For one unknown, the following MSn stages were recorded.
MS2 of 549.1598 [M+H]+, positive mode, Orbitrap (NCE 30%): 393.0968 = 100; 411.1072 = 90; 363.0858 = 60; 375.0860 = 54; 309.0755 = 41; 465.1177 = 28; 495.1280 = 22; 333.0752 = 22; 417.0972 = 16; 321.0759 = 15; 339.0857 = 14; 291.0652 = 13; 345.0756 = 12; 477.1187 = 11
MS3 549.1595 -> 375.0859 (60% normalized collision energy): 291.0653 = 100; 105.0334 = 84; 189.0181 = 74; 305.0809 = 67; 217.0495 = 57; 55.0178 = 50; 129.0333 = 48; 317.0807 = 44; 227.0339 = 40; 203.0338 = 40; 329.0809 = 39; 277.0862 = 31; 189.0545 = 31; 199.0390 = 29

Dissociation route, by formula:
C26H29O13+ -(C4H14O7)-> C22H15O6+
Molecular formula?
C26H28O13
What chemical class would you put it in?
Flavonoids
Please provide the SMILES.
O=c1cc(-c2ccccc2)oc2c(C3OC(CO)C(O)C(O)C3O)c(O)c(C3OCC(O)C(O)C3O)c(O)c12
Record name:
Chrysin 6-C-arabinoside 8-C-glucoside
Which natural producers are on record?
Scutellaria baicalensis
